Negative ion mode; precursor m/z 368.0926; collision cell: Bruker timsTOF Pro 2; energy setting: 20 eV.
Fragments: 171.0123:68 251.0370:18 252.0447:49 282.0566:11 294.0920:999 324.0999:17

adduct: [M-H]-
formula: C15H19N3O6S
groups: carboxylic acid, methoxy, sulfonamide, benzene ring, pyrazole
smiles: COc1cc(S(=O)(=O)Nc2ccn(C(C)C)n2)cc(C(=O)O)c1OC
name: 2,3-dimethoxy-5-{[1-(propan-2-yl)-1H-pyrazol-3-yl]sulfamoyl}benzoic acid
